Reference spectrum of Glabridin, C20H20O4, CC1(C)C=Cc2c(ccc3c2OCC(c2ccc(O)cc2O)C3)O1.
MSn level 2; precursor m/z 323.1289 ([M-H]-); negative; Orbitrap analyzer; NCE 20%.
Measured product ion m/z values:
#Product m/z | int
323.1272 | 100
135.0450 | 22
201.0916 | 10
121.0293 | 6
109.0294 | 4
187.0760 | 3
175.0762 | 2
